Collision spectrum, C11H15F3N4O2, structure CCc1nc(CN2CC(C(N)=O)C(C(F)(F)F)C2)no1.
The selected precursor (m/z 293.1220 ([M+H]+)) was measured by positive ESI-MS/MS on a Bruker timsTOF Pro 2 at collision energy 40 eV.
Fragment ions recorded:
mz: [82.0657, 137.0214, 138.0528, 150.0529, 166.0477, 195.0745]
intensity: [5, 11, 57, 11, 100, 73]
assignment: ["C5H8N+", "C5H4F3O+", "C5H7F3N+", "C6H7F3N+", "C6H7F3NO+", "C7H10F3N2O+"]
